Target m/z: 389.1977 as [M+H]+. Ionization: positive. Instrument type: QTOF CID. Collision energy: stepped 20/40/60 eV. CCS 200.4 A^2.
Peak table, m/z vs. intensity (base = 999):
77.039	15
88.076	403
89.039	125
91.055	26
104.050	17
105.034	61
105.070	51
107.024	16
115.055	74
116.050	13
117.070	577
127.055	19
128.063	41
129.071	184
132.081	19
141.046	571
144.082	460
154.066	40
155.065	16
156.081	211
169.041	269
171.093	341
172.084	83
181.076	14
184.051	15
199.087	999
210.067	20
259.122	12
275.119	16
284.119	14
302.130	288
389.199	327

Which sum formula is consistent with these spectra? C23H24N4O2. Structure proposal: Cc1ccc(C(CNc2oc(-c3ccccc3)nc2C#N)N2CCOCC2)cc1.
